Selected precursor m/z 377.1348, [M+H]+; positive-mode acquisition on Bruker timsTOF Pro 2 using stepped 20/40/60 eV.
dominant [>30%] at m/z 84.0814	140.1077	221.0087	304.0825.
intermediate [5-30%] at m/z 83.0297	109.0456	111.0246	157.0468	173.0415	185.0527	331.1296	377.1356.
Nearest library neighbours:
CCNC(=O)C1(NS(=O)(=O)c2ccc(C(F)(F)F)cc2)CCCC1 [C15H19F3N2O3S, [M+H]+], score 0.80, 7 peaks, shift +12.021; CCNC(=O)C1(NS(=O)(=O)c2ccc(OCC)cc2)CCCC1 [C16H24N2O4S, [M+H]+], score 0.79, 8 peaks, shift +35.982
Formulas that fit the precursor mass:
C16H22F2N2O4S (+1.8 ppm), C19H21FN2O3S (+4.9 ppm), C19H24ClF3S (+9.5 ppm); 131 CHNOPSFCl formulas within 10 ppm
Which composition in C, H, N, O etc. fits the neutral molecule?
C16H22F2N2O4S
What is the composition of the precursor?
C16H23F2N2O4S+
Fragmentation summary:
304.0825 C13H16F2NO3S+; 221.0087 C8H7F2O3S+; 157.0468 C8H7F2O+; 140.1077 C8H14NO+; 84.0814 C5H10N+
Functional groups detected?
amide, sulfonamide, benzene ring
What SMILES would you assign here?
CCNC(=O)C1(NS(=O)(=O)c2ccc(OCC(F)F)cc2)CCCC1
